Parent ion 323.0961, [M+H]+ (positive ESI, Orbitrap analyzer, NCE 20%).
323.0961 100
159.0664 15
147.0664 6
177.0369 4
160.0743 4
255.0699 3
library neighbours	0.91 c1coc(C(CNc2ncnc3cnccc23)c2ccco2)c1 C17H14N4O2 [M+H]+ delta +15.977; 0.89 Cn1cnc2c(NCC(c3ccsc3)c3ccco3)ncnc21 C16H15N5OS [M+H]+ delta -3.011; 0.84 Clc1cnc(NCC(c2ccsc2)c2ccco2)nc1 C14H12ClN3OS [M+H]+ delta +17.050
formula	C17H14N4OS
fragments	255.0699 C13H11N4S+, 177.0369 C10H9OS+, 160.0743 C8H8N4+, 159.0664 C8H7N4+, 147.0664 C7H7N4+
rdbe	13
groups	pyridine, furan, thiophene, pyrimidine
smiles	c1coc(C(CNc2ncnc3ncccc23)c2ccsc2)c1
